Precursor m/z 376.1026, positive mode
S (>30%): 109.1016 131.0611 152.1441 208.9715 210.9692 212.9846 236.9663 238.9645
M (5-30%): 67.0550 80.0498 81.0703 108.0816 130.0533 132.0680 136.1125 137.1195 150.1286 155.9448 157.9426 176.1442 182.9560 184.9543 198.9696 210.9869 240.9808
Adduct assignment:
[M+H]+
Top-ranked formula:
C18H22BrN3O
Proposed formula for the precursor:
C18H23BrN3O+
Proposed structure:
O=c1cc(CN2CCC3CCCCC3C2)nc2ccc(Br)cn12
MS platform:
Bruker timsTOF Pro 2
Collision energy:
60 eV
CCS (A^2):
184.1
